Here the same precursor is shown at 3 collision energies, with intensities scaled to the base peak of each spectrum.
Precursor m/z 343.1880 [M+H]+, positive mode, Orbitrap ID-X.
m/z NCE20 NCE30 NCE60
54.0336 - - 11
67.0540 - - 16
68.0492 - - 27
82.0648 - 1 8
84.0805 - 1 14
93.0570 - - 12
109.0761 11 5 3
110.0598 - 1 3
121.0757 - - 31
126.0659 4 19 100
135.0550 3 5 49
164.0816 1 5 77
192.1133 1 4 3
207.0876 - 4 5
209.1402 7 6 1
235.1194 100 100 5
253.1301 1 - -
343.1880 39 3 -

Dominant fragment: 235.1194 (C11H15N4O2+) at low energy, 126.0659 (C5H8N3O+) at high energy.
formula: C17H22N6O2
smiles: O=C(NCc1ccncc1)N1CCC(n2nc(C3CC3)[nH]c2=O)CC1
